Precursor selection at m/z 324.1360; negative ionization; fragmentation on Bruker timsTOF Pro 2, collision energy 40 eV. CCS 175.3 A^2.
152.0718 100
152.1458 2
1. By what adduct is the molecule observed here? [M-H]-
2. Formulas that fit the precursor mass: C15H20FN3O4 (-1.6 ppm), C18H19N3O3 (+2.0 ppm), C16H24NO4P (-3.1 ppm), C17H24ClNO3 (-3.7 ppm), C16H16FN7 (-5.7 ppm); 38 CHNOPSFCl formulas within 10 ppm
3. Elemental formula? C18H19N3O3
4. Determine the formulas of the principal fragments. 152.0718 C8H10NO2-
5. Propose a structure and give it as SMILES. N#Cc1cccc(NC(=O)CCN2C(=O)C3CCCCC3C2=O)c1
